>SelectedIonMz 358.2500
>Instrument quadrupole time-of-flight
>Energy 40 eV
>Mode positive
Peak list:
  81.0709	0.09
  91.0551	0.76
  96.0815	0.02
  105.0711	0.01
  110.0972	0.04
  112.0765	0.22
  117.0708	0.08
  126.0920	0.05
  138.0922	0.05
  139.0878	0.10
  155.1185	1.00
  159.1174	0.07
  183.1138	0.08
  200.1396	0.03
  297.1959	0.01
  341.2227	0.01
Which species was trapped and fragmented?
[M+H]+
Calculate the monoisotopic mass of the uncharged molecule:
357.2416
Formulas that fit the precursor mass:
C19H36NO3P (-1.6 ppm), C21H31N3O2 (+3.1 ppm), C18H35ClF3N (+4.8 ppm), C18H32F5N (-7.7 ppm), C19H30F3N3 (+9.9 ppm); 21 CHNOPSFCl formulas within 10 ppm
Formula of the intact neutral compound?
C21H31N3O2
Contained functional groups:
amide, tertiary amine, benzene ring, piperidine
Structure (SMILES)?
NC(=O)CC1CCN(CC(=O)NC(c2ccccc2)C2CCCC2)CC1
